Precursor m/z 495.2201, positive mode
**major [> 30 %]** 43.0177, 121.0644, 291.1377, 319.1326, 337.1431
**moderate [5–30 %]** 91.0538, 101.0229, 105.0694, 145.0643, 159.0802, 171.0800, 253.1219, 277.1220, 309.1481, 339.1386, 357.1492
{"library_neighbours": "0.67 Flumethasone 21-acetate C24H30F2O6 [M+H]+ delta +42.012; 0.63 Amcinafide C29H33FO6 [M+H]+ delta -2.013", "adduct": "[M+H]+", "candidate_formulas": "C24H33Cl2FN6 (+0.1 ppm), C20H38Cl2F2N2O5 (+0.5 ppm), C17H34F4N6O2S2 (+1.5 ppm), C26H32F2O7 (+2.5 ppm); 147 CHNOPSFCl formulas within 5 ppm", "formula": "C26H32F2O7", "fragments": "253.1219 C17H17O2+; 121.0644 C8H9O+; 43.0177 C2H3O+", "name": "fluocinonide", "smiles": "CC(=O)OCC(=O)C12OC(C)(C)OC1CC1C3CC(F)C4=CC(=O)C=CC4(C)C3(F)C(O)CC12C", "instrument": "Orbitrap ID-X", "collision_energy": "NCE 15/20/60 merged"}
